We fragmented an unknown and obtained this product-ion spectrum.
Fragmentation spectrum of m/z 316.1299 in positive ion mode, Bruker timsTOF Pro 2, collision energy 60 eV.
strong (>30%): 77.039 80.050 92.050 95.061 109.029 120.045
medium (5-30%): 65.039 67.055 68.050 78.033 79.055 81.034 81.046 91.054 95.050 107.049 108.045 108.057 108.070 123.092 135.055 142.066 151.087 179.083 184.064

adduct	[M+H]+
precursor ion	C16H18N3O4+
fragments	120.045 C7H6NO+; 92.050 C6H6N+; 77.039 C6H5+
diagnostic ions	77.039 = phenyl
formula	C16H17N3O4
groups	carboxylic acid, amide, benzene ring
smiles	CCc1n[nH]c(=O)c(C(=O)Nc2ccc(C(=O)O)cc2)c1CC
